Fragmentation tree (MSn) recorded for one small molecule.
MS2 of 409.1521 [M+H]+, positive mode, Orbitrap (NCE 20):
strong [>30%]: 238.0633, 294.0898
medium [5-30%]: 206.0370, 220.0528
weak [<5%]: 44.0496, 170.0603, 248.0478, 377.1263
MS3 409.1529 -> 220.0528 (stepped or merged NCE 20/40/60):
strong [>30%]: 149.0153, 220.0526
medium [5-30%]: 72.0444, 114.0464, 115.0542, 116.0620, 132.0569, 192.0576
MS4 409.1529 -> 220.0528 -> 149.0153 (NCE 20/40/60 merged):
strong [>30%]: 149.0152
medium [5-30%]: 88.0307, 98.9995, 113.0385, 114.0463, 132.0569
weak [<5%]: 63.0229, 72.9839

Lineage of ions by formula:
C20H26ClN2O5+ -(C8H15NO4)-> C12H11ClNO+
Formula: C20H25ClN2O5
Name: Levamlodipine
Smiles: CCOC(=O)C1=C(COCCN)NC(C)=C(C(=O)OC)C1c1ccccc1Cl
